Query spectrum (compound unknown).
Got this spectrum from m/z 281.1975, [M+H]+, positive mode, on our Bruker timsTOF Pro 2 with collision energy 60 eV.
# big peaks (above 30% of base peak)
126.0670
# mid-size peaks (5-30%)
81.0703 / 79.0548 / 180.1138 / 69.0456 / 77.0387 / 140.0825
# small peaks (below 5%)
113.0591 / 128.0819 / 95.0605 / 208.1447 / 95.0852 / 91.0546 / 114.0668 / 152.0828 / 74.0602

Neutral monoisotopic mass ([M+H]+): 281.1975 - 1.0073 = 280.1902 Da
There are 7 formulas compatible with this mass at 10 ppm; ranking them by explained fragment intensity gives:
C14H24N4O2 +1.1 ppm, 100%
C12H23F3N4 +9.8 ppm, 84%
C11H25FN4O3 -3.0 ppm, 72%
C12H29N2O3P -4.8 ppm, 68%
C9H25ClN8 +4.1 ppm, 7%
The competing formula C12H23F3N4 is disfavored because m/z 128.0819, explained by C14H24N4O2 as C5H10N3O+, is not a subformula ion of it.
Going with C14H24N4O2 here - most fragments fit it, +1.1 ppm off, RDBE 5.
MS2 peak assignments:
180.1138 C9H14N3O+, loss of C5H11NO
140.0825 C6H10N3O+, loss of C8H15NO
128.0819 C5H10N3O+, loss of C9H15NO
126.0670 C5H8N3O+, loss of C9H17NO
81.0703 C6H9+, loss of C8H16N4O2
79.0548 C6H7+, loss of C8H18N4O2
77.0387 C6H5+, loss of C8H20N4O2
Cleaved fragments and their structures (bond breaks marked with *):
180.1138 *CCCC(*)Cc1nn(C)c(=O)n1C
140.0825 *C(*)Cc1nn(C)c(=O)n1C
128.0819 *Cc1nn(C)c(=O)n1C
126.0670 *Cc1nn(C)c(=O)n1C
Structure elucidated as CCC(=O)NC1CCCCC1Cc1nn(C)c(=O)n1C; its formula is C14H24N4O2.
